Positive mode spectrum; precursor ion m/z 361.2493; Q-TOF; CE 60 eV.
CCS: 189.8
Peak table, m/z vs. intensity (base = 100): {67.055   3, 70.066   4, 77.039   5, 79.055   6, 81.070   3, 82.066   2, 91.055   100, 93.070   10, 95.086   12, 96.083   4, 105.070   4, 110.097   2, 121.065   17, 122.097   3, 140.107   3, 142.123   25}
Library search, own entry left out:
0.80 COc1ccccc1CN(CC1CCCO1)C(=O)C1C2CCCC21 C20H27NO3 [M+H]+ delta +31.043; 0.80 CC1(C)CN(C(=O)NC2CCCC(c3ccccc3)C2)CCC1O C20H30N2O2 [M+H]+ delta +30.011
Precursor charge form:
[M+H]+
What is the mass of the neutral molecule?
360.2413
Which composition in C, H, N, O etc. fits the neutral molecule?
C21H32N2O3
Write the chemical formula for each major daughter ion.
142.123 C8H16NO+; 121.065 C8H9O+; 91.055 C7H7+
Anything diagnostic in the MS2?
91.055 = benzyl/tropylium, 77.039 = phenyl, 70.066 = pyrrolinium (proline/pyrrolidine immonium)
Suggested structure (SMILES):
COc1ccccc1CC(NC(=O)N1CCC(C2CCOC2)C1)C(C)C
